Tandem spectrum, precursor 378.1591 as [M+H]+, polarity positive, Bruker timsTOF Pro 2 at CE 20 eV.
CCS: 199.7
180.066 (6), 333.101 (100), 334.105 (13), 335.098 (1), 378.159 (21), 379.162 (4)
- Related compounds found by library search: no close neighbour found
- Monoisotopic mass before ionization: 377.1506
- Neutral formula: C19H24ClN3O3
- Losses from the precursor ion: C2H7N (dimethylamine or ethylamine) to 333.101
- SMILES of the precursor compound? CN(C)C(CNC(=O)c1coc(C2CCOCC2)n1)c1ccc(Cl)cc1
